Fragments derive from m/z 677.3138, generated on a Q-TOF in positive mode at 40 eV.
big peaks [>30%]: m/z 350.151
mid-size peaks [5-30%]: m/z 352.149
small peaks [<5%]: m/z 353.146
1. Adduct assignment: [2M+Na]+
2. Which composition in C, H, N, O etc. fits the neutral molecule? C15H25N3O3S
3. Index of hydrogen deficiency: 5
